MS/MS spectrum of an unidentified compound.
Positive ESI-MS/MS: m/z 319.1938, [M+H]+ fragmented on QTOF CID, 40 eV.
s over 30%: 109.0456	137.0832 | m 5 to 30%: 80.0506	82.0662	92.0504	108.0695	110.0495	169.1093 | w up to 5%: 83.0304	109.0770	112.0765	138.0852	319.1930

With [M+H]+ as the ion type, we get M = 319.1938 - 1.0073 = 318.1865.
Of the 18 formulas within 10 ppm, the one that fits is C17H23FN4O (+2.9 ppm, RDBE 8).
Going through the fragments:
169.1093 C7H13N4O+, loss of C10H11F
112.0765 C6H10NO+, loss of C11H14FN3
109.0456 C7H6F+, loss of C10H18N4O; fluorobenzyl
82.0662 C5H8N+, loss of C12H16FN3O
Compound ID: 4-[(3S,4S)-1-[4-(3-fluorophenyl)butan-2-yl]-4-methoxypyrrolidin-3-yl]-1H-1,2,3-triazole; molecular formula C17H23FN4O; SMILES COC1CN(C(C)CCc2cccc(F)c2)CC1c1c[nH]nn1
